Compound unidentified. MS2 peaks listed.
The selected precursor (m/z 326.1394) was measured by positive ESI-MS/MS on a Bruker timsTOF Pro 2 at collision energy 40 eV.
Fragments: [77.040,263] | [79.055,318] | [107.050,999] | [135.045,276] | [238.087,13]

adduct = [M+H]+
neutral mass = 325.1314
precursor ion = C19H20NO4+
diagnostic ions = 77.040 = phenyl
formula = C19H19NO4
smiles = COC(=O)C1CCN(C(=O)c2ccoc2C2CC2)c2ccccc21
